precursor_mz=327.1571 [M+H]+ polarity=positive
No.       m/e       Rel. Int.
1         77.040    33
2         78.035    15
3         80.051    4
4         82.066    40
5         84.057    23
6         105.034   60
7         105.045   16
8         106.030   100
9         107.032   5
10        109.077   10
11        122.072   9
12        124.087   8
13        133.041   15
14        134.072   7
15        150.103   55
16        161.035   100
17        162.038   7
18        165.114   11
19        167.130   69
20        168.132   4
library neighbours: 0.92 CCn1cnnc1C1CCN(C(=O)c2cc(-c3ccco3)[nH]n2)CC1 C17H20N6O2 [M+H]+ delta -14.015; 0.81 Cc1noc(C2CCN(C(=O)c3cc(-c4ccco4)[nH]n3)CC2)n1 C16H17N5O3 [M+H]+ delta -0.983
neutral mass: 326.1491
candidate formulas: C16H18N6O2 (+2.1 ppm), C12H23FN2O7 (+2.7 ppm), C11H16F2N10 (-9.0 ppm); 48 CHNOPSFCl formulas within 10 ppm
formula: C16H18N6O2
fragments: 167.130 C8H15N4+; 161.035 C8H5N2O2+; 150.103 C8H12N3+
rdbe: 11
smiles: Cn1cnnc1C1CCN(C(=O)c2cc(-c3ccco3)[nH]n2)CC1
instrument: Bruker timsTOF Pro 2
collision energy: 60 eV
ccs: 242.8
